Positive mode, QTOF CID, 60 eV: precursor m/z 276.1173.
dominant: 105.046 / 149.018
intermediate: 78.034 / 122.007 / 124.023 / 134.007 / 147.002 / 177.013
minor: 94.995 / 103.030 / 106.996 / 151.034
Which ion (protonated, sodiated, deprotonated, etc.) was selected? [M+H]+
exact_mass_neutral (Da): 275.1092
Formula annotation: C14H17N3OS
Major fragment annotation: 177.013 C8H5N2OS+, 149.018 C7H5N2S+, 147.002 C7H3N2S+, 134.007 C7H4NS+, 78.034 C5H4N+
Which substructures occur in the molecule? amide; pyridine; thiophene
Structural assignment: c12cccnc1sc(C(=O)NC1CCCCC1)c2N
Which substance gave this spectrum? 3-amino-N-cyclohexylthieno[2,3-b]pyridine-2-carboxamide
